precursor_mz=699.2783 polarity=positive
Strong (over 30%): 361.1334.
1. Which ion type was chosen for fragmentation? [2M+Na]+
2. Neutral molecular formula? C17H20F2N2O3
3. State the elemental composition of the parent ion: C34H40F4N4NaO6+
4. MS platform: Bruker timsTOF Pro 2
5. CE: stepped 20/40/60 eV
6. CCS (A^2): 260.9
